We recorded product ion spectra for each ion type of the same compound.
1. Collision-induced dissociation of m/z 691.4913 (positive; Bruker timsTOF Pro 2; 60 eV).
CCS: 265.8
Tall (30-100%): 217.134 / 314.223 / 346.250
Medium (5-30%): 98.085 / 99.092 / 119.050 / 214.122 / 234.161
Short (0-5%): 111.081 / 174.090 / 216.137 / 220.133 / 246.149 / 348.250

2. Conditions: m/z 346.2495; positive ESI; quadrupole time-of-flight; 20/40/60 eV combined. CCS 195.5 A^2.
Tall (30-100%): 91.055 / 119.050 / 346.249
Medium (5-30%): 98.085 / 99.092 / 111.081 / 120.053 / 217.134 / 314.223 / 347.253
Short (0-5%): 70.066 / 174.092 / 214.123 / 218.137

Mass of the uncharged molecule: 345.2420 from 691.4913 as [2M+H]+; 345.2422 from 346.2495 as [M+H]+.
{"formula": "C20H31N3O2", "fragments": "from the [M+H]+ precursor, 314.223 C19H28N3O+; 217.134 C13H17N2O+; 119.050 C8H7O+; 98.085 C5H10N2+; 91.055 C7H7+", "smiles": "COC1CCCCC1NC(=O)c1cccc(CN2CCN(C)CC2)c1"}
